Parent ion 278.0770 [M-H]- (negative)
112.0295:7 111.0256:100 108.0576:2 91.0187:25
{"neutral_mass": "279.0842", "formula": "C13H14FN3OS", "fragments": "111.0256 C6H4FO-; 91.0187 C6H3O-", "rdbe": "8", "groups": "thioether; benzene ring; aryl fluoride", "smiles": "Fc1ccccc1OCCSc1nnc(C2CC2)[nH]1", "name": "3-cyclopropyl-5-{[2-(2-fluorophenoxy)ethyl]sulfanyl}-4H-1,2,4-triazole", "instrument": "Bruker timsTOF Pro 2", "collision_energy": "60 eV", "ccs": "164.1"}
